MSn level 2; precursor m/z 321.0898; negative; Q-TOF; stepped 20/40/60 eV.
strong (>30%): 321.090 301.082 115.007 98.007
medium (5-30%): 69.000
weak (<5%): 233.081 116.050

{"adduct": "[M-H]-", "neutral_mass": "322.0963", "candidate_formulas": "C13H17F3N2O2S (+2.5 ppm), C11H14N8O2S (+3.2 ppm), C18H14N2O4 (+5.3 ppm), C15H15F5O2 (-6.7 ppm), C13H23ClN2OS2 (+9.4 ppm); 69 CHNOPSFCl formulas within 10 ppm", "formula": "C13H17F3N2O2S", "precursor_ion": "C13H16F3N2O2S-", "fragments": "301.082 C13H15F2N2O2S-, 98.007 C4H4NS-", "smiles": "Cc1csc(C2(NC(=O)COCC(F)(F)F)CCCC2)n1", "name": "N-[1-(4-methyl-1,3-thiazol-2-yl)cyclopentyl]-2-(2,2,2-trifluoroethoxy)acetamide"}
